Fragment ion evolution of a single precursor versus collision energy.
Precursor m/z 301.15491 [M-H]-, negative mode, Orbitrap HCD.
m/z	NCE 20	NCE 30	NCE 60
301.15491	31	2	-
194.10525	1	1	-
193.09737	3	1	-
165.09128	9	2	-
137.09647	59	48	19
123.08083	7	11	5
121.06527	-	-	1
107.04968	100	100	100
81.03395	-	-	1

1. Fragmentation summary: 123.08083 C8H11O-; 107.04968 C7H7O-
2. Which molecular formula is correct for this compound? C17H22N2O3
3. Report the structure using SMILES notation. Cc1ccccc1OCC(=O)NN=C1CC(=O)CC(C)(C)C1
